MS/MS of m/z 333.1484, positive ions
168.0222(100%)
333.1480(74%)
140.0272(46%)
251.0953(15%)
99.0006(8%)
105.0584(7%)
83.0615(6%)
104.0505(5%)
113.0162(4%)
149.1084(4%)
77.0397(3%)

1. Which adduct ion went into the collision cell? [M+H]+
2. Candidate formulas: C9H23Cl2FN8 (+1.3 ppm), C14H24N2O5S (+1.6 ppm), C17H21ClN4O (+2.2 ppm); 58 CHNOPSFCl formulas within 10 ppm
3. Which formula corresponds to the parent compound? C17H21ClN4O
4. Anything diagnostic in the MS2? 77.0397 = phenyl
5. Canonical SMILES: c1cc(C2CCCCN2C(=O)c2cc(NC)ccc2Cl)n(C)n1
6. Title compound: 4-chloro-N-methyl-3-[2-(1-methyl-1H-pyrazol-5-yl)piperidine-1-carbonyl]aniline
7. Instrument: Bruker timsTOF Pro 2
8. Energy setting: stepped 20/40/60 eV
9. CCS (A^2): 178.4
